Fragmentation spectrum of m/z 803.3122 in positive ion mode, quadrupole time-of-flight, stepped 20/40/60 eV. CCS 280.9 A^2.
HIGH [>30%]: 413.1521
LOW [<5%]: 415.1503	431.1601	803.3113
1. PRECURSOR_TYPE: [2M+Na]+
2. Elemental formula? C20H26N2O4S
